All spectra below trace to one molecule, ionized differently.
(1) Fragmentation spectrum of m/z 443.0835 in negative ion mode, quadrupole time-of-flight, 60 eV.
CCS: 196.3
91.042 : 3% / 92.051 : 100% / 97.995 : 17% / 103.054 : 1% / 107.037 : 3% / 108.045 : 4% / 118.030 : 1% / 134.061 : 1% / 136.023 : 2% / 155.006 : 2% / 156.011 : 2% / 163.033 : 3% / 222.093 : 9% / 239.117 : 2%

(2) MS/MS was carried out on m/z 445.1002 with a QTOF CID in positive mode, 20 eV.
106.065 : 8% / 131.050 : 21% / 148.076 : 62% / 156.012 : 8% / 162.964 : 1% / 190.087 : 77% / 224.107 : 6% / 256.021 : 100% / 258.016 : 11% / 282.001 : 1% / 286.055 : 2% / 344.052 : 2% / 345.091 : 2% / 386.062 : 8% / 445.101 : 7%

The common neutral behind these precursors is 444.0908 from 443.0835 as [M-H]-, 444.0929 from 445.1002 as [M+H]+.
Top-ranked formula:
C20H20N4O4S2
Note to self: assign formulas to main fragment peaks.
from the [M+H]+ precursor, 256.021 C9H10N3O2S2+; 190.087 C11H12NO2+; 148.076 C9H10NO+; 131.050 C9H7O+; 106.065 C7H8N+
Identify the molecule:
3-acetamido-3-phenyl-N-{4-[(1,3-thiazol-2-yl)sulfamoyl]phenyl}propanamide
SMILES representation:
CC(=O)NC(CC(=O)Nc1ccc(S(=O)(=O)Nc2nccs2)cc1)c1ccccc1
